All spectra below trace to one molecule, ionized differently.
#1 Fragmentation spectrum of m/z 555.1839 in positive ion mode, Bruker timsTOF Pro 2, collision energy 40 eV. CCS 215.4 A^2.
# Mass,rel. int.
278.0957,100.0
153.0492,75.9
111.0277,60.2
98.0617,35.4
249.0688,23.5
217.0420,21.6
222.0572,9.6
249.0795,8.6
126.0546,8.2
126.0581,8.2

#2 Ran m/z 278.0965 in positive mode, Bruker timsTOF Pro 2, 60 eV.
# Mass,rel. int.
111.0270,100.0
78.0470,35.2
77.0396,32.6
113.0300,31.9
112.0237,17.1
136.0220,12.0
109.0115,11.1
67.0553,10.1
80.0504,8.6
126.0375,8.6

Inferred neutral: 277.0883 from 555.1839 as [2M+H]+, 277.0892 from 278.0965 as [M+H]+
Q: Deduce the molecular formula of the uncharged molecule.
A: C13H15N3O2S
Q: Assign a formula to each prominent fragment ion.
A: from the [2M+H]+ precursor, 278.0957 C13H16N3O2S+; 153.0492 C7H9N2S+; 111.0277 C6H7S+; 98.0617 C5H8NO+
Q: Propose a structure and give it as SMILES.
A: Cc1ccc(Cc2noc(C3CCC(=O)NC3)n2)s1
